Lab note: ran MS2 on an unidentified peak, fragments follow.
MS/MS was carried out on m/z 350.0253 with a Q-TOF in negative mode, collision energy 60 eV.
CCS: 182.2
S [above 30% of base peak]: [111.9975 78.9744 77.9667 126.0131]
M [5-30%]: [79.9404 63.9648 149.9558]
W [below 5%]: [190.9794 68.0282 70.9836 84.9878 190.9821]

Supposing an [M-H]- ion, M works out to 350.0253 + 1.0073 = 351.0326 Da.
Of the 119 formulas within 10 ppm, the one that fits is C12H12F3N3O2S2 (+0.8 ppm, RDBE 7).
Fragment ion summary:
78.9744 HNO2S-, loss of C12H10F3N2S
77.9667 NO2S-, loss of C12H11F3N2S
Substructure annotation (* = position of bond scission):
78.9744 *S(N)(=O)=O
77.9667 *S(N)(=O)=O
These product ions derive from CN(Cc1ccc(C(F)(F)F)cc1)c1ncc(S(N)(=O)=O)s1, molecular formula C12H12F3N3O2S2.
